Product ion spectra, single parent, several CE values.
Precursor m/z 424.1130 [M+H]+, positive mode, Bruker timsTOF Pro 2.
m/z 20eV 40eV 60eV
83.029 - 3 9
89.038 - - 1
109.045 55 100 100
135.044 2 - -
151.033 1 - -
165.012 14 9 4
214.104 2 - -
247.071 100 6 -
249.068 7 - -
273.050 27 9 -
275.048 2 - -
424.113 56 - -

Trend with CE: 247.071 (C13H12FN2S+) dominant early, 109.045 (C7H6F+) dominant late.
- What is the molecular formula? C22H18FN3O3S
- Molecular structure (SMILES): Cc1nn(Cc2ccc(F)cc2)c2sc(C(=O)NC(C(=O)O)c3ccccc3)cc12
